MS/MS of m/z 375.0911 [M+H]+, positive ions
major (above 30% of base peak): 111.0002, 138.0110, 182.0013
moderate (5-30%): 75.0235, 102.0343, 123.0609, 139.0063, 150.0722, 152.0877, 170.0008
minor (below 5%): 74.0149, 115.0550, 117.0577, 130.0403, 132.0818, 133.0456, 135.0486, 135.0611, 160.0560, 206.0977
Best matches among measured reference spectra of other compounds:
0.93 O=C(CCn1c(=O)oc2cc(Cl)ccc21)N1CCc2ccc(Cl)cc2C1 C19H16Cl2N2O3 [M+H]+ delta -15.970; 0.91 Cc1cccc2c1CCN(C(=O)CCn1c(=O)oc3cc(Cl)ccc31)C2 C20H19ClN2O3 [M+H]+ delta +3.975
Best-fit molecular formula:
C19H16ClFN2O3
Assign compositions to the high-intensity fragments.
170.0008 C7H5ClNO2+; 160.0560 C10H7FN+; 152.0877 C9H11FN+; 150.0722 C9H9FN+; 138.0110 C7H5ClN+; 135.0611 C9H8F+; 123.0609 C8H8F+; 102.0343 C7H4N+
Suggested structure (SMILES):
O=C(CCn1c(=O)oc2cc(Cl)ccc21)N1CCc2cc(F)ccc2C1
Instrument:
Bruker timsTOF Pro 2
Which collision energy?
60 eV
Collision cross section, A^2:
188.8
